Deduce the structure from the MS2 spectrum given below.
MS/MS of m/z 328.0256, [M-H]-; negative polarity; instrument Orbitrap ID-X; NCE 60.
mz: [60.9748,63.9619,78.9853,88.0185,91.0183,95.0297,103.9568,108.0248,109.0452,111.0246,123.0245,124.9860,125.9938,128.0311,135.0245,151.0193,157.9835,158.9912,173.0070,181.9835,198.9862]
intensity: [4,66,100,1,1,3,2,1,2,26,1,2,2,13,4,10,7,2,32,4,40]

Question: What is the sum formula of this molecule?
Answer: C14H10F3NO3S
Question: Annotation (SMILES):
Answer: c1(F)cc(F)ccc1NC(=O)CS(=O)(=O)c1ccc(F)cc1
